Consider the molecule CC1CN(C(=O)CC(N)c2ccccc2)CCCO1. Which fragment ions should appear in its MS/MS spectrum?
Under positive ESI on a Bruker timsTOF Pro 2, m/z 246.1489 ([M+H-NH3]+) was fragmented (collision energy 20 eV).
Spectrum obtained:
77.0393: 2
84.0459: 22
86.0607: 24
96.0825: 3
105.0697: 29
114.0922: 88
131.0512: 6
132.0541: 6
141.0580: 3
142.0870: 100
176.1085: 3
246.1494: 11
CCS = 155.2
